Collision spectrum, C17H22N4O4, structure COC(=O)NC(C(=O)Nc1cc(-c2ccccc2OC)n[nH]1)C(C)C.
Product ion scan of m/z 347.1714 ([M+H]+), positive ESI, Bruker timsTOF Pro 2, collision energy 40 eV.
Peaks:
190.0983 100
175.0748 32
130.0868 23
98.0603 18
216.0769 5
87.0806 5
86.0964 5
148.0760 3
CCS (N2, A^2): 187.6
